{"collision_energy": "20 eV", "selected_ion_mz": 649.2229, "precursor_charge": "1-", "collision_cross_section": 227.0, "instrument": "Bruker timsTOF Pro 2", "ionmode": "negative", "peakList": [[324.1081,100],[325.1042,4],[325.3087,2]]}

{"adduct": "[2M-H]-", "formula": "C14H14F3N5O", "precursor_ion": "C28H27F6N10O2-", "fragments": "324.1081 C14H13F3N5O-"}
